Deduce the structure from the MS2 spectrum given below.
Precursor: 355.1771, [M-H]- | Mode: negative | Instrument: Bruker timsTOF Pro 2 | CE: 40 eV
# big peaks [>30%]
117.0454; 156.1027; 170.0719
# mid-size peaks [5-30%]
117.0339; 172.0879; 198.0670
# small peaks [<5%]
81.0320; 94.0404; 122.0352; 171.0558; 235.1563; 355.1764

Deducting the [M-H]- adduct from the precursor gives 355.1771 + 1.0073 = 356.1844 Da.
10 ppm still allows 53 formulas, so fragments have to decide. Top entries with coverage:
C19H24N4O3 -1.3 ppm, 100%
C13H25N8O2P +1.6 ppm, 90%
C12H21FN10O2 +3.0 ppm, 90%
C17H29N2O4P -5.9 ppm, 99%
C15H20N10O +6.2 ppm, 100%
The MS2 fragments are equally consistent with C19H24N4O3 and with C15H20N10O; C19H24N4O3 is the formula (-1.3 ppm, RDBE 10).
What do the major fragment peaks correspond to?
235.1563 C12H19N4O-, loss of C7H4O2
198.0670 C11H8N3O-, loss of C8H15NO2
172.0879 C10H10N3-, loss of C9H13NO3
170.0719 C10H8N3-, loss of C9H15NO3
156.1027 C8H14NO2-, loss of C11H9N3O
The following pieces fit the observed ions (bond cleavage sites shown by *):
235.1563 *CCC1CCCN(C(=O)CCc2nncn2*)C1
198.0670 *C(=O)CCc1nncn1-c1ccccc1
172.0879 *CCc1nncn1-c1ccccc1
170.0719 *CCc1nncn1-c1ccccc1
The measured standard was 3-{1-[3-(4-phenyl-4H-1,2,4-triazol-3-yl)propanoyl]piperidin-3-yl}propanoic acid (C19H24N4O3), SMILES O=C(O)CCC1CCCN(C(=O)CCc2nncn2-c2ccccc2)C1.
